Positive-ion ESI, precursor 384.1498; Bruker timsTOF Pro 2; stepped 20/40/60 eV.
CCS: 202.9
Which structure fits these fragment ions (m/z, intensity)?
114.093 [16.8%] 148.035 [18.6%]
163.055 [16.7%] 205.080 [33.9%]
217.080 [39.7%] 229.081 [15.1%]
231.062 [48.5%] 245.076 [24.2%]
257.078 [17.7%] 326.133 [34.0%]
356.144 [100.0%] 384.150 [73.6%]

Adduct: [M+H]+
Candidate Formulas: C10H22ClN9O5 (-1.9 ppm), C18H26ClN3O2S (-2.4 ppm), C19H21N5O2S (+2.4 ppm), C11H17F4N9O2 (-4.2 ppm), C14H21F4N5OS (+5.8 ppm); 99 CHNOPSFCl formulas within 10 ppm
Formula: C19H21N5O2S
Smiles: C(=O)(Nc1nc(-c2ccc(C)c(C)c2)cs1)c1cn(CC2(C)COC2)nn1
